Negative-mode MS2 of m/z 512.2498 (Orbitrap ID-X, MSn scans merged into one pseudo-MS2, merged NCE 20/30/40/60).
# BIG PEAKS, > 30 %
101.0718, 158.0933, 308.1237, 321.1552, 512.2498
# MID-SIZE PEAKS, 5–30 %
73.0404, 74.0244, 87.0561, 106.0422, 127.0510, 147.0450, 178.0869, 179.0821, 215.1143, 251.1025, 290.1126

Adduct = [M-H]-
Neutral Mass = 513.2587
Precursor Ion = C26H34N5O6-
Fragments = 321.1552 C15H21N4O4-; 179.0821 C9H11N2O2-; 158.0933 C6H12N3O2-; 147.0450 C9H7O2-; 101.0718 C4H9N2O-
Formula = C26H35N5O6
Rdbe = 12
Class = Organic acids and derivatives > Carboxylic acids and derivatives > Amino acids, peptides, and analogues
Groups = amide, phenol, alcohol, primary amine, benzene ring
Smiles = CC(NC(=O)C(N)Cc1ccc(O)cc1)C(=O)NCC(=O)N(C)C(Cc1ccccc1)C(=O)NCCO
Name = DAMGO
